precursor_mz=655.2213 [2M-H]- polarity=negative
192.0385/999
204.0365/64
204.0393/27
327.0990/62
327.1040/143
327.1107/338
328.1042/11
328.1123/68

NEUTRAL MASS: 328.1147
FORMULA: C14H15F3N4O2
SMILES: Cc1cc(C)c(CNC(=O)Cn2ccc(C(F)(F)F)n2)c(=O)[nH]1
INSTRUMENT: Bruker timsTOF Pro 2
COLLISION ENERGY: 40 eV
CCS: 241.3
